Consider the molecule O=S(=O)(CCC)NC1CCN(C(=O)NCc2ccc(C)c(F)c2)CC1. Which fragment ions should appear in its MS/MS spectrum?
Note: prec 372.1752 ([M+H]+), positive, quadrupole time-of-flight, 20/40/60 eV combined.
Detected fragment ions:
LARGE, >30% | 372.176 [C17H27FN3O3S+]	282.117	233.096	207.117	123.061 [C8H8F+]	84.081 [C5H10N+]
MEDIUM, 5-30% | 327.138	250.123	141.103 [C7H13N2O+]	127.087 [C6H11N2O+]	114.092 [C6H12NO+]	112.076 [C6H10NO+]	109.077	105.071	103.055	99.056 [C4H7N2O+]
CCS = 183.9
